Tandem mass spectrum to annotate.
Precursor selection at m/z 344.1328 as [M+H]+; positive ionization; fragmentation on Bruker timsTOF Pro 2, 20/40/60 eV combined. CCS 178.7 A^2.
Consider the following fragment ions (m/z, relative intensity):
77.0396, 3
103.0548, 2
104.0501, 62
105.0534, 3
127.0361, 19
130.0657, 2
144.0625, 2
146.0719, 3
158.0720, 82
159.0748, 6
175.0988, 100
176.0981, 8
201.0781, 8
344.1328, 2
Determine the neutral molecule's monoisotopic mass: 343.1245. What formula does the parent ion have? C17H16F2N5O+. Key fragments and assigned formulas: 201.0781 C10H9N4O+; 127.0361 C7H5F2+. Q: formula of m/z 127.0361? C7H5F2+. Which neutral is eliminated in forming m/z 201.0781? C7H7F2N. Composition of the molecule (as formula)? C17H15F2N5O. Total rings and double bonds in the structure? 12. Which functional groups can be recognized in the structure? urea; benzene ring; aryl fluoride. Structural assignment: O=C(NCc1nc(-c2ccccc2)n[nH]1)NCc1cc(F)ccc1F. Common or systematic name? 1-[(2,5-difluorophenyl)methyl]-3-[(3-phenyl-1H-1,2,4-triazol-5-yl)methyl]urea.
